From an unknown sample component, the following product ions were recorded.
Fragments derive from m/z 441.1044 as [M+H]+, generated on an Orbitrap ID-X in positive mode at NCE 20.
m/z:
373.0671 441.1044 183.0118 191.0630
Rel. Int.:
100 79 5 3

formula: C21H20N4O3S2
smiles: c1(S(C)(=O)=O)cccc(C(=O)N(CCCn2ccnc2)c2nc3ccccc3s2)c1
